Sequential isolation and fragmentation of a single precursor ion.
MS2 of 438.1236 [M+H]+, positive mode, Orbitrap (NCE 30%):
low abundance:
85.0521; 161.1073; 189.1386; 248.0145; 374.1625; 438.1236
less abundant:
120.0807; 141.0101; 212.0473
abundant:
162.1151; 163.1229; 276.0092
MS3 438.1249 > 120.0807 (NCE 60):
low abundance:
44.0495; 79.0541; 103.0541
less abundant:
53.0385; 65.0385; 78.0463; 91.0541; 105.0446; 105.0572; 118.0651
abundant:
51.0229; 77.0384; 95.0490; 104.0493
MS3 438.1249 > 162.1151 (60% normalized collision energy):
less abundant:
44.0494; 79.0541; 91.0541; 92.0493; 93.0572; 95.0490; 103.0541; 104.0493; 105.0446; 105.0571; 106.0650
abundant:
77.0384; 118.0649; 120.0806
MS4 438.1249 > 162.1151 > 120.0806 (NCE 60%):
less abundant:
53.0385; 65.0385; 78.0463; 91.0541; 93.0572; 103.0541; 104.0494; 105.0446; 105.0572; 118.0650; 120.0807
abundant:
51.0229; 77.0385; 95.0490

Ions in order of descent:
C20H25ClN3O4S+ -(C12H15ClN2O4S)-> C8H10N+
C20H25ClN3O4S+ -(C10H11ClNO4S)-> C10H14N2+ -(C2H4N)-> C8H10N+
1. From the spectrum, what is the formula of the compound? C20H24ClN3O4S
2. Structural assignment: O=C(COc1ccc(Cl)cc1)NCCS(=O)(=O)N1CCN(c2ccccc2)CC1
